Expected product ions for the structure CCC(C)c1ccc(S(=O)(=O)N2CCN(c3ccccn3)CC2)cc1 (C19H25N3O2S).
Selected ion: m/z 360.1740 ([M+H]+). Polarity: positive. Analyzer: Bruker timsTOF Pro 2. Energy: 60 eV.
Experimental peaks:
(95.061,999)
(78.035,306)
(107.061,229)
(121.077,205)
(119.061,103)
(133.077,93)
(79.042,63)
(80.050,48)
CCS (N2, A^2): 188.6
